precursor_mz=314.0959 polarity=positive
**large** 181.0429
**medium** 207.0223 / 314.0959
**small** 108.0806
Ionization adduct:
[M+H]+
Which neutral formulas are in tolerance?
C16H15N3O2S (+0.4 ppm), C15H17ClFNO3 (+1.7 ppm), C14H17FNO4P (+2.2 ppm), C13H19ClF3NS (+2.4 ppm), C13H13F2N3O4 (+3.9 ppm); 26 CHNOPSFCl formulas within 5 ppm
Molecular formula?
C16H15N3O2S
Key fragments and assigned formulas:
207.0223 C9H7N2O2S+; 181.0429 C8H9N2OS+; 108.0806 C7H10N+
Putative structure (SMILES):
COc1ccc2nc(NC(=O)Nc3cccc(C)c3)sc2c1
Instrument:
Orbitrap ID-X
Collision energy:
NCE 20
